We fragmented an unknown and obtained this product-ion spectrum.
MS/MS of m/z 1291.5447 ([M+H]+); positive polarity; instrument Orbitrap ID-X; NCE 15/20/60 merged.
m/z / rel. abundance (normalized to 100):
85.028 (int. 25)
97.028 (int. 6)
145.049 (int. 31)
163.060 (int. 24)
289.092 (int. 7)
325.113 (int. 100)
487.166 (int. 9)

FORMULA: C56H90O33
GROUPS: ester; alcohol; glycoside
SMILES: C=C1CC23CCC4C(C)(C(=O)OC5OC(CO)C(O)C(OC6OC(CO)C(O)C(O)C6O)C5OC5OC(CO)C(O)C(O)C5O)CCCC4(C)C2CCC1(OC1OC(CO)C(O)C(OC2OC(CO)C(O)C(O)C2O)C1OC1OC(CO)C(O)C(O)C1O)C3
NAME: Rebaudioside m
